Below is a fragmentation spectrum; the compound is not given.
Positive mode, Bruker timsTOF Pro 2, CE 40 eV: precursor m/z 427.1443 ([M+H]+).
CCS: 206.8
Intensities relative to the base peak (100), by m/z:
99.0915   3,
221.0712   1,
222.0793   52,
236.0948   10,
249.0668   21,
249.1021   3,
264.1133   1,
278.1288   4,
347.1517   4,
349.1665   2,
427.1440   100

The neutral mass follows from [M+H]+ as 427.1443 - 1.0073 = 426.1370 Da.
Mass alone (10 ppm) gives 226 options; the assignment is C21H22N4O4S, error +2.0 ppm, RDBE 13.
Fragment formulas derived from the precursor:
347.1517 C20H19N4O2+, loss of CH4O2S
278.1288 C17H16N3O+, loss of C4H7NO3S
249.0668 C15H9N2O2+, loss of C6H14N2O2S
99.0915 C5H11N2+, loss of C16H12N2O4S
What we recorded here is 3-[4-(4-methanesulfonyl-1,4-diazepane-1-carbonyl)phenyl]-3,4-dihydroquinazolin-4-one, with formula C21H22N4O4S and SMILES c1nc2ccccc2c(=O)n1-c1ccc(C(=O)N2CCCN(S(C)(=O)=O)CC2)cc1.
